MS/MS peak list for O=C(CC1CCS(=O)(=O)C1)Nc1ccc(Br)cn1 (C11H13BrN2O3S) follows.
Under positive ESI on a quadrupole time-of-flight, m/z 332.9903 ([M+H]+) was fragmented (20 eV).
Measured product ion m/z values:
332.9910 100 C11H14BrN2O3S+
161.0276 66 C6H9O3S+
172.9715 45 C5H6BrN2+
133.0326 9 C5H9O2S+
314.9823 4 C11H12BrN2O2S+
238.9816 3 C9H8BrN2O+
200.9486 2
